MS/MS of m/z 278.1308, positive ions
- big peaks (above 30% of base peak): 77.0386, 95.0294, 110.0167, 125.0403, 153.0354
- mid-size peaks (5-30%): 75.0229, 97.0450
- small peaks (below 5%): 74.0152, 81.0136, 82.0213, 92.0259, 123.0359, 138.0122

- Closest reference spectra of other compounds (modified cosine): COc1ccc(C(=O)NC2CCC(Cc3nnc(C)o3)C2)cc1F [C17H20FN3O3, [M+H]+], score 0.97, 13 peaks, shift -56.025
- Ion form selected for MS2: [M+H]+
- Possible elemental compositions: C16H20ClNO (+0.7 ppm), C14H16FN3O2 (+3.1 ppm), C13H21ClFNO2 (-3.5 ppm), C14H19N3OS (-4.9 ppm); 19 CHNOPSFCl formulas within 10 ppm
- Suggest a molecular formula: C14H16FN3O2
- Main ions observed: 153.0354 C8H6FO2+; 125.0403 C7H6FO+; 97.0450 C6H6F+; 95.0294 C6H4F+; 82.0213 C5H3F+; 77.0386 C6H5+; 75.0229 C6H3+
- Anything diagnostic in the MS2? 77.0386 = phenyl
- Best-matching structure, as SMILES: COc1ccc(C(=O)NCCCn2ccnc2)cc1F
- Which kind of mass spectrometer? Bruker timsTOF Pro 2
- Collision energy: 60 eV
- Collision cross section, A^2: 166.7
